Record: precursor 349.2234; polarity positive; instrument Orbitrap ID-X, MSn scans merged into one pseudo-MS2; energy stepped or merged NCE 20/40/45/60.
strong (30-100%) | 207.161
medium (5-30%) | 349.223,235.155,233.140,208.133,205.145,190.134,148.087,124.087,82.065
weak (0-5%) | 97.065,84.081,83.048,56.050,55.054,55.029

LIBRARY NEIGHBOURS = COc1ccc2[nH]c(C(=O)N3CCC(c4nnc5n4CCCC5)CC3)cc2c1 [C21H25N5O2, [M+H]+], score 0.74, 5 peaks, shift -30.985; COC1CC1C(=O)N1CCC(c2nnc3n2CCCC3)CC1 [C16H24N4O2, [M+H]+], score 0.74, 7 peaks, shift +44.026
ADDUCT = [M+H]+
CANDIDATE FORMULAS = C18H28N4O3 (0.0 ppm), C16H30F2N4S (+0.6 ppm), C18H36O2S2 (+1.3 ppm), C11H28N10OS (-2.0 ppm), C18H31ClF2N2 (+5.0 ppm); 12 CHNOPSFCl formulas within 5 ppm
FORMULA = C18H28N4O3
SMILES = O=C(C(O)C1CCOCC1)N1CCC(c2nnc3n2CCCC3)CC1
NAME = 2-hydroxy-2-(oxan-4-yl)-1-(4-{5H,6H,7H,8H-[1,2,4]triazolo[4,3-a]pyridin-3-yl}piperidin-1-yl)ethan-1-one
